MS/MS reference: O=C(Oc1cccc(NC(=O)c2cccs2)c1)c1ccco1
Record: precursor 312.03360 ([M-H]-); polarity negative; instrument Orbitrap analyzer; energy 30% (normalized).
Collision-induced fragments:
Major (over 30%): m/z 82.99545 [C4H3S-]
Moderate (5 to 30%): m/z 312.03268 [C16H10NO4S-],228.02930 [C12H6NO4-],134.02405 [C7H4NO2-],92.99757 [C5HO2-]
Minor (up to 5%): m/z 200.03441 [C11H6NO3-]
